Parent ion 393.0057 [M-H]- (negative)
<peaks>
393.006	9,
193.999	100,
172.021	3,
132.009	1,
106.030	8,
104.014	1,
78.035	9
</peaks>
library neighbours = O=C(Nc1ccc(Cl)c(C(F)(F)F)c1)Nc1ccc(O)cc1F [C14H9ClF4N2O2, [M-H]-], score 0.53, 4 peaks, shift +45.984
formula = C15H8ClF5N2O3
precursor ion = C15H7ClF5N2O3-
fragments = 193.999 C7H4ClF3N-; 172.021 C7H4F2NO2-; 106.030 C6H4NO-; 78.035 C5H4N-
smiles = O=C(Nc1ccc2c(c1)OC(F)(F)O2)Nc1ccc(Cl)c(C(F)(F)F)c1
instrument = Orbitrap ID-X, MSn scans merged into one pseudo-MS2
collision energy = NCE 15/20/30/40/60 merged
